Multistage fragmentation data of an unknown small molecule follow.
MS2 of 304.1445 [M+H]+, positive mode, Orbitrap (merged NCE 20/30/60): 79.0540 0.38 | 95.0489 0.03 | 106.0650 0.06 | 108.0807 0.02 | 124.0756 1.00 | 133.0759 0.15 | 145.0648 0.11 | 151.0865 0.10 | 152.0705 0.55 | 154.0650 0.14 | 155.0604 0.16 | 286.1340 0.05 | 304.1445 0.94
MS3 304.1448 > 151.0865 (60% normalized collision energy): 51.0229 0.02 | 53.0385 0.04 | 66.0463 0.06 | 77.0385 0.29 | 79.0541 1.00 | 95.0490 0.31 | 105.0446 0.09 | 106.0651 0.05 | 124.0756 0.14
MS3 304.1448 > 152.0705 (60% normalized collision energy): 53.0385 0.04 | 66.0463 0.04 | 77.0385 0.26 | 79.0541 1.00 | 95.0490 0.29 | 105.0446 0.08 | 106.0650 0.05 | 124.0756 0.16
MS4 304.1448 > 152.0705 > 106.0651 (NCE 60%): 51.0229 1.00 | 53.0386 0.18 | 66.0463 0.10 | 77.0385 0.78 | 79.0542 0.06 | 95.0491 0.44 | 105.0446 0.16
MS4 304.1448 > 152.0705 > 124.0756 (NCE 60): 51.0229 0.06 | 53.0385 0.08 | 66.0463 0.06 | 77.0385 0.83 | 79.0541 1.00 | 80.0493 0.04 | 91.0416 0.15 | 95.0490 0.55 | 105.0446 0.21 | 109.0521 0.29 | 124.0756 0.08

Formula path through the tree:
C19H18N3O+ -(C11H7N)-> C8H11N2O+
What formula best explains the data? C19H17N3O
Resolved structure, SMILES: c1cc2ccccc2cc1C=NNC(=O)c1ccc(CC)cn1
